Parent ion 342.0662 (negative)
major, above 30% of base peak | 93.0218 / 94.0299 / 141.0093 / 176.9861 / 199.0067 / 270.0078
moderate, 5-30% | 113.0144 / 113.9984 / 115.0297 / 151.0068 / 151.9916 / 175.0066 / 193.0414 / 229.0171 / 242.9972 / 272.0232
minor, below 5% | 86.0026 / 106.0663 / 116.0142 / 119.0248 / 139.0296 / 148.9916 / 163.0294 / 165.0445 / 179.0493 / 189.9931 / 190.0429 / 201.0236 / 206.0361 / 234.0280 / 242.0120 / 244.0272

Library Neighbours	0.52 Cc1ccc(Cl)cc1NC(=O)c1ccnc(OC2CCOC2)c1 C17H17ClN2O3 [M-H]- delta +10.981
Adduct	[M-H]-
Neutral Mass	343.0724
Candidate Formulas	C17H14ClN3O3 (+3.2 ppm), C12H15Cl2N7O (+5.7 ppm), C11H21NO7S2 (-7.2 ppm); 93 CHNOPSFCl formulas within 10 ppm
Formula	C17H14ClN3O3
Precursor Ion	C17H13ClN3O3-
Fragments	270.0078 C13H5ClN3O2-, 199.0067 C11H4ClN2-, 176.9861 C8H2ClN2O-, 141.0093 C8HN2O-, 94.0299 C5H4NO-
Rdbe	12
Smiles	N#Cc1ccc(NC(=O)c2ccnc(OC3CCOC3)c2)cc1Cl
Instrument	Bruker timsTOF Pro 2
Collision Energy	60 eV
Ccs	185.5
